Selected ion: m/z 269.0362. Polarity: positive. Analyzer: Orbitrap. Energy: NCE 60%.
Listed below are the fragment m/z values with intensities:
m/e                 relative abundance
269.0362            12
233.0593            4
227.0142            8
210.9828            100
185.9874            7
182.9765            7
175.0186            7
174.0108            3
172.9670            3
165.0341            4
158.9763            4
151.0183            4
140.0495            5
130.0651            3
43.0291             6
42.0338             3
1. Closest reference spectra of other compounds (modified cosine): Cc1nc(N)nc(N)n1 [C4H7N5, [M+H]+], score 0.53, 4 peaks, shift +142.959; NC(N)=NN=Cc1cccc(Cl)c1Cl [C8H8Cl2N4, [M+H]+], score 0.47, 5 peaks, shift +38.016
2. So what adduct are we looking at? [M+H]+
3. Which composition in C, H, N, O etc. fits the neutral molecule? C11H10Cl2N4
4. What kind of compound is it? Benzene and substituted derivatives / Halobenzenes
5. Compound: Metoprine
6. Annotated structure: Nc1nc(N)nc(C)c1-c1ccc(Cl)c(Cl)c1
